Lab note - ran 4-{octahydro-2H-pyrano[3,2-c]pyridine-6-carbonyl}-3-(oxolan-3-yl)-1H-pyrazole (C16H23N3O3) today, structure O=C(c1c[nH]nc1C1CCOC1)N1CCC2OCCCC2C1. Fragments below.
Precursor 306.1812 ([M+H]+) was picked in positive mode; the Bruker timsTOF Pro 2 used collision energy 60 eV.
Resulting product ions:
strong (>30%): 92.050 [C6H6N+] 119.061 [C7H7N2+] 142.124 [C8H16NO+]
medium (5-30%): 80.050 [C5H6N+] 81.045 [C4H5N2+] 82.065 [C5H8N+] 94.065 [C6H8N+] 95.086 [C7H11+] 96.081 [C6H10N+] 107.061 [C6H7N2+] 109.040 [C5H5N2O+] 109.077 [C6H9N2+] 124.113 [C8H14N+] 135.056 [C7H7N2O+] 137.072 [C7H9N2O+] 147.056 [C8H7N2O+]
